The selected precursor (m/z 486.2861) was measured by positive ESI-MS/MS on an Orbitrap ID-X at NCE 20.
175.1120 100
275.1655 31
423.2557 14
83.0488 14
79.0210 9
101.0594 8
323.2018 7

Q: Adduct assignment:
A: [M+NH4]+
Q: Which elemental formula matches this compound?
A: C28H36O6
Q: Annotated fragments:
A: 423.2557 C27H35O4+; 323.2018 C22H27O2+; 275.1655 C17H23O3+; 175.1120 C12H15O+; 101.0594 C5H9O2+; 83.0488 C5H7O+
Q: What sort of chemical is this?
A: Diphenylmethanes
Q: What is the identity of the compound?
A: clinofibrate
Q: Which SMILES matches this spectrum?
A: CCC(C)(Oc1ccc(C2(c3ccc(OC(C)(CC)C(=O)O)cc3)CCCCC2)cc1)C(=O)O
